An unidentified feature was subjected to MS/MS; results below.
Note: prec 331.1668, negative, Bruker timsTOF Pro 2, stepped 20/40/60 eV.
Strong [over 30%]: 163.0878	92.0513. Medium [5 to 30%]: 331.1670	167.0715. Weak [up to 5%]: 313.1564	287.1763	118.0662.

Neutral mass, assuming [M-H]-: 331.1668 + 1.0073 = 332.1741 Da.
Exam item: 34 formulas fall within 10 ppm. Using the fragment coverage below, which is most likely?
C11H24N8O2S -0.7 ppm, 100%
C18H24N2O4 +1.4 ppm, 100%
C14H20N8O2 +9.5 ppm, 100%
Fragment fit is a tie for C18H24N2O4 and C14H20N8O2. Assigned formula C18H24N2O4 (+1.4 ppm, RDBE 8).
Major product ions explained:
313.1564 C18H21N2O3-, loss of water (H2O)
287.1763 C17H23N2O2-, loss of carbon dioxide (CO2)
167.0715 C9H11O3-, loss of C9H12N2O
163.0878 C9H11N2O-, loss of C9H12O3
92.0513 C6H6N-, loss of C12H17NO4
Top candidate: 1-({[4-(ethylcarbamoyl)phenyl]carbamoyl}methyl)cyclohexane-1-carboxylic acid, C18H24N2O4, SMILES CCNC(=O)c1ccc(NC(=O)CC2(C(=O)O)CCCCC2)cc1
